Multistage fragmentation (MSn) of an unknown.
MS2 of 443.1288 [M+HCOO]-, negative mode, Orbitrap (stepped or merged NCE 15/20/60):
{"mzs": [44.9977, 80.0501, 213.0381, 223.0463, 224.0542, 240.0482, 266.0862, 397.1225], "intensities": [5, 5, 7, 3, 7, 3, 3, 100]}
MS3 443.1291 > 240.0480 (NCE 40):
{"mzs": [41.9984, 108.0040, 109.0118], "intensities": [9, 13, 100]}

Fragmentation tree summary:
C22H23N2O6S- -(C8H13NO5)-> C14H10NOS-
FORMULA: C21H22N2O4S
SMILES: c1ccc2sn(C(C(=O)N3CC(CO)C(CO)C3)c3ccccc3)c(=O)c2c1
